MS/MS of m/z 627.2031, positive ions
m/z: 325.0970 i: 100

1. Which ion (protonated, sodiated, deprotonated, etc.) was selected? [2M+Na]+
2. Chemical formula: C16H15FN2O3
3. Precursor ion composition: C32H30F2N4NaO6+
4. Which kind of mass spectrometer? Bruker timsTOF Pro 2
5. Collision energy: 40 eV
6. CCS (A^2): 237.7
